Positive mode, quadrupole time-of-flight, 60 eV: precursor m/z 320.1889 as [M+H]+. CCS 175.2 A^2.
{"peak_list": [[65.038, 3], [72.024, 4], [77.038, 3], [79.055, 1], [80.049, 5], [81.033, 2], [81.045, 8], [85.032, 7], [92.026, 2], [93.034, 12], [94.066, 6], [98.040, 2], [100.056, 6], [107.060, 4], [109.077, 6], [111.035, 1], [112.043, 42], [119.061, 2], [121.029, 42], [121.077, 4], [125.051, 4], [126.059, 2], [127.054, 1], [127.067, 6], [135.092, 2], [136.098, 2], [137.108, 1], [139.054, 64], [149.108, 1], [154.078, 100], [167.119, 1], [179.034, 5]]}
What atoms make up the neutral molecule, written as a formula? C16H22FN5O. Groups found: pyrazole, pyrimidine, aryl fluoride. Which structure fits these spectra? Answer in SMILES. C(C)c1ncnc(NCC2CCOC2c2cnn(CC)c2)c1F.
